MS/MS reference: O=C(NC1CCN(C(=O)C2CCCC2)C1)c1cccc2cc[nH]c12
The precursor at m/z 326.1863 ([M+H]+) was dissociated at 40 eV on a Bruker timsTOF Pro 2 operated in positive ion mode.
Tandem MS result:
TALL (over 30%) at m/z 144.0454.
MEDIUM (5 to 30%) at m/z 69.0704 116.0504.
SHORT (up to 5%) at m/z 230.1290.
